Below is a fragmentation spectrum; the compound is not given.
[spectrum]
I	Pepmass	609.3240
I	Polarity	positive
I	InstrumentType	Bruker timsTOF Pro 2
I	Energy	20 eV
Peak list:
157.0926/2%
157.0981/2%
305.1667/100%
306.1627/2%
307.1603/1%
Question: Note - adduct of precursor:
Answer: [2M+H]+
Question: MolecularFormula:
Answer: C17H21FN2O2
Question: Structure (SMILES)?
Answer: C1CCC(NC(=O)C2CCCC(=O)N2C)c2ccc(F)cc21
